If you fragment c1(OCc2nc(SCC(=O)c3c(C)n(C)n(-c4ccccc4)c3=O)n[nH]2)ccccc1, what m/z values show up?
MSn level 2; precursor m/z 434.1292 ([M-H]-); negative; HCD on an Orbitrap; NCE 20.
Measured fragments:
57.975[0.148]; 93.034[0.494] "C6H5O-"; 126.012[0.176]; 187.087[0.220]; 246.033[0.486] "C11H8N3O2S-"; 322.076[0.159] "C16H12N5OS-"; 340.086[1.000] "C16H14N5O2S-"; 434.129[0.356] "C22H20N5O3S-"
